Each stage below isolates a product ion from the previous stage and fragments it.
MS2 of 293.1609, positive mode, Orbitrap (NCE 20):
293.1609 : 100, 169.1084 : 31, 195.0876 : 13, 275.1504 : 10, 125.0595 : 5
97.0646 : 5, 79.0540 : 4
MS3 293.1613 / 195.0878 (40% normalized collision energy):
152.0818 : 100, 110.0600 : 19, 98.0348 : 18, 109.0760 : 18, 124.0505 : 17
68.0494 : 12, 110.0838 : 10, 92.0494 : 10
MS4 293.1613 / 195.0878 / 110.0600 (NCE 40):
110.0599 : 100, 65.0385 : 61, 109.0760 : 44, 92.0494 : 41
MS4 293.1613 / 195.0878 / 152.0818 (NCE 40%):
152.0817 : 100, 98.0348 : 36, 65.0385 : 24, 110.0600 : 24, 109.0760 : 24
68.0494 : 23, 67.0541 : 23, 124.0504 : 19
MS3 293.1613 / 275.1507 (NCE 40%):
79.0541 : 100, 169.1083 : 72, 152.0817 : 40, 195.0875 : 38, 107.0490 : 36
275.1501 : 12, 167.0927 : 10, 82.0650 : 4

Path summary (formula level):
C14H21N4O3+, minus C6H10O gives C8H11N4O2+, minus C2H3N3O gives C6H8NO+
C14H21N4O3+, minus C6H10O gives C8H11N4O2+, minus CHNO gives C7H10N3O+
C14H21N4O3+, minus H2O gives C14H19N4O2+
adduct	[M+H]+
formula	C14H20N4O3
smiles	O=C(C1CC2CCC1O2)N1CCC(c2n[nH]c(=O)[nH]2)CC1
